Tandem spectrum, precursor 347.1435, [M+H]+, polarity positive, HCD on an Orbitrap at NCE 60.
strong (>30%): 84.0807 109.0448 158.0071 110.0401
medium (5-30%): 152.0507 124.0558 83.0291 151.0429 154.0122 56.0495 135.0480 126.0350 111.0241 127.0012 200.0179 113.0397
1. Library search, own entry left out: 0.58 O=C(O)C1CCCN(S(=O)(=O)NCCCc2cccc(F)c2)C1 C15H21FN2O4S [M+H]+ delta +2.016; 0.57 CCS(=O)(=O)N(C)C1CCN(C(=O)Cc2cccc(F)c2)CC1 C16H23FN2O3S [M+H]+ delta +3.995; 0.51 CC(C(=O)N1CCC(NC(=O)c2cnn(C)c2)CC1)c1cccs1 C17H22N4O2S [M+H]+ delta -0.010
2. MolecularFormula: C15H23FN2O4S
3. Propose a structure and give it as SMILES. CCOC1CCCN(S(=O)(=O)c2cc(F)ccc2NCCO)C1
